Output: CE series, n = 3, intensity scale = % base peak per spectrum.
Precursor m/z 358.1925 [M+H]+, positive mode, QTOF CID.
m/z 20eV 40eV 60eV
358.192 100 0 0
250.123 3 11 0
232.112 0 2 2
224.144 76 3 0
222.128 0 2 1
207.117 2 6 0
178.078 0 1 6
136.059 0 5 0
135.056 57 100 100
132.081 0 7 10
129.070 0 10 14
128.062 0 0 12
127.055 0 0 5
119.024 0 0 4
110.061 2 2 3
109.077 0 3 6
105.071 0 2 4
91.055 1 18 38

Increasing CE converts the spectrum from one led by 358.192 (C23H24N3O+) to one led by 135.056 (C7H7N2O+).
Q: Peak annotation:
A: 250.123 C17H16NO+; 224.144 C16H18N+; 135.056 C7H7N2O+; 132.081 C9H10N+; 129.070 C10H9+; 128.062 C10H8+; 91.055 C7H7+
Q: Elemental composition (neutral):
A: C23H23N3O
Q: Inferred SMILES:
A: Cc1cc(NC(=O)N2CCc3ccccc3C2Cc2ccccc2)ccn1
